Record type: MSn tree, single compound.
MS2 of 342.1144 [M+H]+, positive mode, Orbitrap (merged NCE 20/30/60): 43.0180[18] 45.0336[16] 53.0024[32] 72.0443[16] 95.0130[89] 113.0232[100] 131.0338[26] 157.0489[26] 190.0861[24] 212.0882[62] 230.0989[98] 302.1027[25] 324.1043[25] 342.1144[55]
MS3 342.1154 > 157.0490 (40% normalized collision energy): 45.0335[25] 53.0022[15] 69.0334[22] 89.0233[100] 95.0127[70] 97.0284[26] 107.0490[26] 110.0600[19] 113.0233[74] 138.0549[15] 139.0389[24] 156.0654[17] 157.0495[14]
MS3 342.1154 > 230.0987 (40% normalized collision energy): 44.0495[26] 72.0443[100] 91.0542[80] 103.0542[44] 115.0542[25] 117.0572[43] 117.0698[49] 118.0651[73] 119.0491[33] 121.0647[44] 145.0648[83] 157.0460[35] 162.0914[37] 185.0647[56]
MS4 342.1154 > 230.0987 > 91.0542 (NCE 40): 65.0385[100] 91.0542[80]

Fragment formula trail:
C16H18F2NO5+ -(C9H9F2NO)-> C7H9O4+
C16H18F2NO5+ -(C5H4O3)-> C11H14F2NO2+ -(C4H7F2NO2)-> C7H7+
Elemental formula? C16H17F2NO5. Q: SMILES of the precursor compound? FC(F)Oc1cccc(C2CN(C(=O)C3(C(=O)O)CC3)CCO2)c1.
